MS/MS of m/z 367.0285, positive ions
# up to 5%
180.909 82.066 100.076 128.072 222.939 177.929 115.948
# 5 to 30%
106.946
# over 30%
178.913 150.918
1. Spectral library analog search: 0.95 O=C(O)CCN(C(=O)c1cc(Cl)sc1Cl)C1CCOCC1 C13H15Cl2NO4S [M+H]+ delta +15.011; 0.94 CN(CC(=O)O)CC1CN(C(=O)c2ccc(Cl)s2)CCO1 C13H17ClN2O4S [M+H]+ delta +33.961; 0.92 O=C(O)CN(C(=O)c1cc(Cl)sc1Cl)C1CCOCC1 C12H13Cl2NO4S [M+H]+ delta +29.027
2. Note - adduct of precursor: [M+H]+
3. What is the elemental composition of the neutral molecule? C13H16Cl2N2O4S
4. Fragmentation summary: 178.913 C5HCl2OS+; 150.918 C4HCl2S+
5. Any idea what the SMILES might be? CN(CC(=O)O)CC1CN(C(=O)c2cc(Cl)sc2Cl)CCO1
6. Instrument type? Bruker timsTOF Pro 2
7. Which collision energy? 60 eV
8. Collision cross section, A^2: 175.9
